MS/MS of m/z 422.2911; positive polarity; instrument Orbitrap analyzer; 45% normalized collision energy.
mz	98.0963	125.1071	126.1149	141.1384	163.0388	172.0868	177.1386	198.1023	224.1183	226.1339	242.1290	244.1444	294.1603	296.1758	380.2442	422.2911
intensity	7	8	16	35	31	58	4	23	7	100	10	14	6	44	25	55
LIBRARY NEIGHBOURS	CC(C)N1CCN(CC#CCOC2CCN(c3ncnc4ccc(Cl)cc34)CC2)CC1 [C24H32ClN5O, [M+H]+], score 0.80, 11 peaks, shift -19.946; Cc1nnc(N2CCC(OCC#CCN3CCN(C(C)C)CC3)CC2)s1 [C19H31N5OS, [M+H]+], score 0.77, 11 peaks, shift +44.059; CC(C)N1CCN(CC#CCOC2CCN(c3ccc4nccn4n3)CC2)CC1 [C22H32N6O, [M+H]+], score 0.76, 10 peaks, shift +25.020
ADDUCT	[M+H]+
FORMULA	C25H35N5O
FRAGMENTS	380.2442 C22H30N5O+; 296.1758 C18H22N3O+; 226.1339 C14H16N3+; 172.0868 C10H10N3+; 141.1384 C8H17N2+
SMILES	C1CN(CC#CCOC2CCN(c3nnc(C)c4ccccc34)CC2)CCN1C(C)C
